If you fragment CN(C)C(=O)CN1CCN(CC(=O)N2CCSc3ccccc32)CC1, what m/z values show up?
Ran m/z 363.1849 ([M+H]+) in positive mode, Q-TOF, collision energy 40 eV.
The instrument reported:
70.0652 2
82.0655 3
83.0610 5
97.0769 13
98.0846 65
100.1006 2
110.0608 3
111.0926 100
127.0876 6
139.0876 10
164.0537 11
184.1451 26
190.0331 42
290.1323 10
Collision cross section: 189.3
